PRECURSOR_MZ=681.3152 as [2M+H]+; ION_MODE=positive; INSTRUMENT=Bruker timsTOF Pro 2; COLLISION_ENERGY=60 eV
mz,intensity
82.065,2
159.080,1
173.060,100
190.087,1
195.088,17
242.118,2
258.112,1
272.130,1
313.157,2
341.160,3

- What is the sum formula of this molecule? C18H20N4O3
- Can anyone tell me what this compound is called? 1-(3,7-dimethyl-1-benzofuran-2-carbonyl)-3-[(1H-1,2,3-triazol-1-yl)methyl]pyrrolidin-3-ol
- Assigned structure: Cc1c(C(=O)N2CCC(O)(Cn3ccnn3)C2)oc2c(C)cccc12
